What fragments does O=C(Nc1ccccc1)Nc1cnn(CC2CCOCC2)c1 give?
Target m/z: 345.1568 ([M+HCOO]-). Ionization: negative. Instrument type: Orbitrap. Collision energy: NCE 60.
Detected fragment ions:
(44.9977 0.22); (92.0499 1.00) C6H6N-; (108.0197 0.18) C4H2N3O-
